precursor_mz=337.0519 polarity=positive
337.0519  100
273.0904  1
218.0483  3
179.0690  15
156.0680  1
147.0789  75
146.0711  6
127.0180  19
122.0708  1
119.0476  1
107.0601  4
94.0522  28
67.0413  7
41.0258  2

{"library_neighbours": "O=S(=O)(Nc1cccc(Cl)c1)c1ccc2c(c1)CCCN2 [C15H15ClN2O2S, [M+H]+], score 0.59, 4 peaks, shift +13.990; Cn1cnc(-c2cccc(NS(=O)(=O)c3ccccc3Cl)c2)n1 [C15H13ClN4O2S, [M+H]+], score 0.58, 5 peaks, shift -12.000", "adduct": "[M+H]+", "neutral_mass": "336.0448", "formula": "C14H13ClN4O2S", "fragments": "147.0789 C8H9N3+; 146.0711 C8H8N3+", "smiles": "CCc1nnc2ccc(S(=O)(=O)Nc3ccc(Cl)cc3)cn12", "instrument": "Orbitrap ID-X", "collision_energy": "merged NCE 20/45/60"}
